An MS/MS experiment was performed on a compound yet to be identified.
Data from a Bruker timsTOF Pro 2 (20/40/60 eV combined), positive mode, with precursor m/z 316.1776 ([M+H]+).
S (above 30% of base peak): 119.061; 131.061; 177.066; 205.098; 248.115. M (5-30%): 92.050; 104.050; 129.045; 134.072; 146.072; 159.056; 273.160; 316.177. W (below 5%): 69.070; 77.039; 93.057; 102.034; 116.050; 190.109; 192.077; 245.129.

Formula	C16H21N5O2
Groups	amide; benzene ring
Smiles	CCn1nnnc1-c1cccc(NC(=O)COC2CCCC2)c1
